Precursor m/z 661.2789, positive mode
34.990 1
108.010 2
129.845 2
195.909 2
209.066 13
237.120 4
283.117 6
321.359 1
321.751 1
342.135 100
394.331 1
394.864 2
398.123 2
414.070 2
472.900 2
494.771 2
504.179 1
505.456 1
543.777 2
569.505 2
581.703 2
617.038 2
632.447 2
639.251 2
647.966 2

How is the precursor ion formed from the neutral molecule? [2M+Na]+
Best-fit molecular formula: C15H18FN5O2
Which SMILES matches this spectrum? Cc1cc(F)ccc1-n1cc(C(=O)NCC2CNCCO2)nn1
Instrument: Bruker timsTOF Pro 2
Collision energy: 60 eV
CCS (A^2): 271.3
